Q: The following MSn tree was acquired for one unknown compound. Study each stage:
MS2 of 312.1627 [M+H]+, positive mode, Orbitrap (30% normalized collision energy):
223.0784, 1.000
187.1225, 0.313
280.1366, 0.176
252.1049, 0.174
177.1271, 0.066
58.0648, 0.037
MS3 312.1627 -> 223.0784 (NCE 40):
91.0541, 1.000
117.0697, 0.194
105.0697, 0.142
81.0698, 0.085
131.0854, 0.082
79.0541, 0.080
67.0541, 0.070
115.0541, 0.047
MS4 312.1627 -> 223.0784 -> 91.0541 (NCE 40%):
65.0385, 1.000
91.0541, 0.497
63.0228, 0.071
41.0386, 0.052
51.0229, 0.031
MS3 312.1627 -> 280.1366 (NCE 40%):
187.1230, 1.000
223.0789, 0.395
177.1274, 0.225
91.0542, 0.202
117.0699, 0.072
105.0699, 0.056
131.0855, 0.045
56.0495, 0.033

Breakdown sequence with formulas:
C16H26NO3S+ -(C4H11NO)-> C12H15O2S+ -(C5H8O2S)-> C7H7+
C16H26NO3S+ -(CH4O)-> C15H22NO2S+
FORMULA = C16H25NO3S
SMILES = COCCCNS(=O)(=O)c1ccc(C2CCCCC2)cc1
